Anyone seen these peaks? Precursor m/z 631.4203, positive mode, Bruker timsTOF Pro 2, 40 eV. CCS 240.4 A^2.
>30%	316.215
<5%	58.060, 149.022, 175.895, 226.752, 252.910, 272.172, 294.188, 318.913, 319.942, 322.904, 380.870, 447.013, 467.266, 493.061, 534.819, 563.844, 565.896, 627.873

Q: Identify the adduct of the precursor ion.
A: [2M+H]+
Q: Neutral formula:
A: C17H25N5O
Q: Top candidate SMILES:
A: CC(C)c1nc2c([nH]1)CC(C(=O)NCCCn1cccn1)CC2
